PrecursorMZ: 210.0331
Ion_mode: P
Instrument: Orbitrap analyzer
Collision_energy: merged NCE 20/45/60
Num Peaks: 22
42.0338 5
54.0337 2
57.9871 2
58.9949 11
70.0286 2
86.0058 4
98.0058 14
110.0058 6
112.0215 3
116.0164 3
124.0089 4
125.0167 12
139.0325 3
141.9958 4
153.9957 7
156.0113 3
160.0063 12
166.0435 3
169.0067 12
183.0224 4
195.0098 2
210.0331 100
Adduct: [M+H]+
Formula: C8H7N3O2S
Smiles: Cn1cc(-c2ncc(C(=O)O)s2)cn1
